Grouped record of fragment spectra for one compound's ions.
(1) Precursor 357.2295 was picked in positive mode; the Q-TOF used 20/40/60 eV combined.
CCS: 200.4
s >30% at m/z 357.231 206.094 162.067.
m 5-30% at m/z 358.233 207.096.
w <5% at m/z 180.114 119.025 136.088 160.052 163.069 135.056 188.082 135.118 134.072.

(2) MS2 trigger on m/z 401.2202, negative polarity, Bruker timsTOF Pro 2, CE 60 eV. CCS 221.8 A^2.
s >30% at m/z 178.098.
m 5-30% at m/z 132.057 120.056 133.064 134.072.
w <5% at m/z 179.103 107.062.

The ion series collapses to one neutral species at 356.2222 from 357.2295 as [M+H]+, 356.2220 from 401.2202 as [M+HCOO]-.
Candidate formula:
C20H28N4O2
What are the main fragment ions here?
from the [M+HCOO]- precursor, 178.098 C9H12N3O-, 134.072 C7H8N3-, 132.057 C7H6N3-, 120.056 C6H6N3-
Compound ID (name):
1-(adamantan-1-yl)-3-[6-(morpholin-4-yl)pyridin-3-yl]urea
Which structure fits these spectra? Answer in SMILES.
O=C(Nc1ccc(N2CCOCC2)nc1)NC12CC3CC(CC(C3)C1)C2
